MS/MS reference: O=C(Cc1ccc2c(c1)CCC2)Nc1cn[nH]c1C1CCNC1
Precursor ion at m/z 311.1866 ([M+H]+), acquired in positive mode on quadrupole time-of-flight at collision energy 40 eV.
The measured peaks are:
91.0551;6.3|97.0769;4.6|107.0613;3.6|116.0621;3.9|117.0703;6.0|119.0611;4.9|124.0876;44.7|129.0705;3.6|131.0860;100.0|134.0713;3.8|136.0875;14.8|145.1017;16.0|153.1140;48.7|250.1346;4.1|282.1604;9.5|311.1870;3.8
Collision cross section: 176.1
